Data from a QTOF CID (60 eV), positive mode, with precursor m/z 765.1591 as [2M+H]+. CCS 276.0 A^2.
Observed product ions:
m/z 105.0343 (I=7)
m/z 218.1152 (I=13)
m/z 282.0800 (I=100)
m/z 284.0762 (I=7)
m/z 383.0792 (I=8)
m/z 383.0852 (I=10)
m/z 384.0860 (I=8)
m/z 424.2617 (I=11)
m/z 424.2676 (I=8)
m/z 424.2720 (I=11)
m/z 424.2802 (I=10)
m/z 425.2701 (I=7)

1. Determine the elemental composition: C15H18N4O4S2
2. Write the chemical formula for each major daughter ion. 105.0343 C7H5O+
3. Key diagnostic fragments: 105.0343 = benzoyl
4. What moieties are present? amide, sulfonamide, benzene ring, morpholine
5. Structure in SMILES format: CC1CN(S(=O)(=O)c2ccc(C(=O)Nc3nncs3)cc2)CC(C)O1
